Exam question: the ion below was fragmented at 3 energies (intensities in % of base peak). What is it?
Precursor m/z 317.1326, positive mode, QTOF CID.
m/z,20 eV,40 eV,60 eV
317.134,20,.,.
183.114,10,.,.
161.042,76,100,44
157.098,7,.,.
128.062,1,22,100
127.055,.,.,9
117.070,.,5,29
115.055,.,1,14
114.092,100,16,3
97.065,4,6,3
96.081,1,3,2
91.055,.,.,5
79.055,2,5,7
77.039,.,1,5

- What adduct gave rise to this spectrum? [M+H]+
- Product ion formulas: 161.042 C10H9S+, 114.092 C6H12NO+
- What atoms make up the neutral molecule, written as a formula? C17H20N2O2S
- Resolved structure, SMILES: CC(NC(=O)NC1CC2CCC1O2)c1csc2ccccc12
